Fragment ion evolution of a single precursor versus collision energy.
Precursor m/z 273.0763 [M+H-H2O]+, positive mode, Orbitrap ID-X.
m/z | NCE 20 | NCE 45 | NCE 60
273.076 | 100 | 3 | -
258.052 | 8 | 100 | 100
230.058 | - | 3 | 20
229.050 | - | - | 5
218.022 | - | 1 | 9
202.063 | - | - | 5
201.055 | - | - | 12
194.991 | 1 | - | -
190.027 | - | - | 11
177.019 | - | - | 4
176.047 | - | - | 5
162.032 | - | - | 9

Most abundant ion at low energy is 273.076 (C15H13O5+); at high energy it is 258.052 (C14H10O5+).
FORMULA	C15H14O6
CLASS	Naphthopyranones
SMILES	COc1cc(O)cc2cc3c(c(O)c12)C(=O)CC(C)(O)O3
NAME	O8-Demethylfonsecin B
REPORTED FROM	Aspergillus carbonarius, Aspergillus tubingensis, Aspergillus niger, Aspergillus fonsecaeus
